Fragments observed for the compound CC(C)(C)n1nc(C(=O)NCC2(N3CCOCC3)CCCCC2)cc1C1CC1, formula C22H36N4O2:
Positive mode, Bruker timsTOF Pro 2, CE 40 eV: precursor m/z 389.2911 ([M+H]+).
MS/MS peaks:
88.076 5 C4H10NO+
95.086 12 C7H11+
112.113 5 C7H14N+
135.056 100 C7H7N2O+
152.083 88 C7H10N3O+
164.082 5 C8H10N3O+
246.161 22 C14H20N3O+
302.223 3 C18H28N3O+
